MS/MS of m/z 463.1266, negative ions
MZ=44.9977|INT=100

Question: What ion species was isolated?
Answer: [M+HCOO]-
Question: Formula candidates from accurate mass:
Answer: C19H27FO5S2 (0.0 ppm), C15H24ClN6O4P (-0.3 ppm), C17H21F3N4O3S (-0.6 ppm), C13H24ClFN4O8 (+4.1 ppm); 106 CHNOPSFCl formulas within 5 ppm
Question: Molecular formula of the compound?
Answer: C17H21F3N4O3S
Question: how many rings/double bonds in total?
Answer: 8
Question: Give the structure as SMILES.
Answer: Cn1c(C2CCN(S(C)(=O)=O)CC2)nn(Cc2cccc(C(F)(F)F)c2)c1=O
Question: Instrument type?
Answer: Orbitrap ID-X
Question: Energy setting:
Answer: NCE 60%
